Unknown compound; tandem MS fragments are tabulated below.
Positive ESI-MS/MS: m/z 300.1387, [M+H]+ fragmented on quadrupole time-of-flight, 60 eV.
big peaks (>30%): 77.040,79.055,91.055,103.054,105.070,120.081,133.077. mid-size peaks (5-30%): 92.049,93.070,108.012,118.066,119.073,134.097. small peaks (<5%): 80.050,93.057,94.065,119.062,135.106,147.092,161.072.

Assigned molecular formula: C13H21N3O3S. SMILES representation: CCc1cccc(NC(=O)CN(C)S(=O)(=O)N(C)C)c1.
